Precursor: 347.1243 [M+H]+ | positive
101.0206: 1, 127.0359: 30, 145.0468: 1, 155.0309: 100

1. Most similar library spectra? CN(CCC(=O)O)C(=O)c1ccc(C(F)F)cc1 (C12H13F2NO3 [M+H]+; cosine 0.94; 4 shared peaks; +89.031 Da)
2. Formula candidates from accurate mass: C15H20F2N2O3S (+2.2 ppm), C11H19F4N4O2P (-3.3 ppm), C10H23FN4O4S2 (+7.4 ppm), C8H21ClFN8O2P (-7.9 ppm); 90 CHNOPSFCl formulas within 10 ppm
3. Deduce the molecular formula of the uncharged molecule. C15H20F2N2O3S
4. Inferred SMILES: CC(C)NS(=O)(=O)C1CCN(C(=O)c2ccc(C(F)F)cc2)C1
5. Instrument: Bruker timsTOF Pro 2
6. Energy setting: 40 eV
7. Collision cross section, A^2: 179.4
